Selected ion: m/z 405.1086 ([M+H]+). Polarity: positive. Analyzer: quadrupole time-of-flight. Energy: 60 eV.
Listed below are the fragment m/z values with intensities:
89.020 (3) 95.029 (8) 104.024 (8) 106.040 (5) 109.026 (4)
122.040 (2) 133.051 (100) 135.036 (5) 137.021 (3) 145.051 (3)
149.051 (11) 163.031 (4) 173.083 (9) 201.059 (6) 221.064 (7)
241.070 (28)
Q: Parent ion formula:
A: C18H13F4N6O+
Q: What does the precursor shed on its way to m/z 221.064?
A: C8H6F2N2O
Q: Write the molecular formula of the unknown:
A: C18H12F4N6O
Q: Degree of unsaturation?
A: 14
Q: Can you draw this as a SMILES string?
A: N#Cc1nccc(N2CCC(c3nc(-c4ccc(F)cc4)no3)(C(F)(F)F)C2)n1
